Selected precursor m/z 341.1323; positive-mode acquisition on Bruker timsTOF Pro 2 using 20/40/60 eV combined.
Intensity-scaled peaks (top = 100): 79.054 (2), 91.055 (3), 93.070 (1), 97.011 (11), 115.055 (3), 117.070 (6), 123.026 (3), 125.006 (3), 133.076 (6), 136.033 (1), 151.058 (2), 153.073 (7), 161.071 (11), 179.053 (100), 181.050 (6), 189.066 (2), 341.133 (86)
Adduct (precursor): [M+H]+. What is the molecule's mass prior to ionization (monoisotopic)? 340.1245. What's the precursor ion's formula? C19H21N2O2S+. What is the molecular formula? C19H20N2O2S. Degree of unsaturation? 11. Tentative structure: O=C1CCc2cc(NC(=O)c3cc4c(s3)CCCCC4)ccc2N1.
